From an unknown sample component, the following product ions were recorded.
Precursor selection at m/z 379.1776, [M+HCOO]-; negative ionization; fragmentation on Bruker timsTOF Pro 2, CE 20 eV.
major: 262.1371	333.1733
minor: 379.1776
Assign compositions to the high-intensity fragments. 333.1733 C17H22FN4O2-; 262.1371 C14H17FN3O-. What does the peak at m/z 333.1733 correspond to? C17H22FN4O2-. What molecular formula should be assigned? C17H23FN4O2. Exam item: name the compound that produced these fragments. N-ethyl-3-{[(6-fluoro-2,3-dihydro-1H-inden-1-yl)carbamoyl]amino}pyrrolidine-1-carboxamide. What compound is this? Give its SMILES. c1(F)ccc2c(c1)C(NC(=O)NC1CCN(C(=O)NCC)C1)CC2.
